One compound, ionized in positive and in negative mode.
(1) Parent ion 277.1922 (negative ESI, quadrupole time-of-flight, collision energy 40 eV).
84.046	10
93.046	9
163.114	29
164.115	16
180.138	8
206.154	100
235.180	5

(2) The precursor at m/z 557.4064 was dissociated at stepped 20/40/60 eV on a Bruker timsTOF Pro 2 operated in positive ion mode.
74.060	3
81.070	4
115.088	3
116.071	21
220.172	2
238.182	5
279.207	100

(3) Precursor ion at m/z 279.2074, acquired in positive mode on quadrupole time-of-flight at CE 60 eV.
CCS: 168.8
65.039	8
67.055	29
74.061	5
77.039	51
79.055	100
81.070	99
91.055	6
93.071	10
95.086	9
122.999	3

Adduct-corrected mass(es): 278.1995 from 277.1922 as [M-H]-; 278.1996 from 557.4064 as [2M+H]+; 278.2001 from 279.2074 as [M+H]+.
Q: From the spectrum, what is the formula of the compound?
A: C16H26N2O2
Q: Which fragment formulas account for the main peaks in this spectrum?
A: from the [M+H]+ precursor, 95.086 C7H11+, 93.071 C7H9+, 81.070 C6H9+, 79.055 C6H7+, 67.055 C5H7+
Q: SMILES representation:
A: C1C(NC(=O)CC(C2CCC2)C2CCC2)CN1C(C)=O
Q: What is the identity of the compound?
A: N-(1-acetylazetidin-3-yl)-3,3-dicyclobutylpropanamide
